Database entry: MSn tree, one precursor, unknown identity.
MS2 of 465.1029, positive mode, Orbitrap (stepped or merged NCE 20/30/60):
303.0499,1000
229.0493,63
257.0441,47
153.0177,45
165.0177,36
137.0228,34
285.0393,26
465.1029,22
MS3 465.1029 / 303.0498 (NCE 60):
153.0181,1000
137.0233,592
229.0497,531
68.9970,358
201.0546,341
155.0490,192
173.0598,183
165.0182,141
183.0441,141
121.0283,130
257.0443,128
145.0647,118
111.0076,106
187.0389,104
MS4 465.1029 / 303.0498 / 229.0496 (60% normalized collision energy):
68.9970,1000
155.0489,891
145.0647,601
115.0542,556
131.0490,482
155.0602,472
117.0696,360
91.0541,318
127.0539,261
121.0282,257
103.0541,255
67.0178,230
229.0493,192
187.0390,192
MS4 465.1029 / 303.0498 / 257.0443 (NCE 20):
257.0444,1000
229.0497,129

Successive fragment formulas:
C21H21O12+, minus C6H10O5 gives C15H11O7+, minus CH2O2 gives C14H9O5+
1. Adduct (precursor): [M+H]+
2. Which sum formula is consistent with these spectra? C21H20O12
3. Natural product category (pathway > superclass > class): Shikimates and Phenylpropanoids / Flavonoids
4. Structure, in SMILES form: O=c1c(O)c(-c2ccc(O)c(O)c2)oc2cc(OC3OC(CO)C(O)C(O)C3O)cc(O)c12
5. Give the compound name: Quercimeritrin
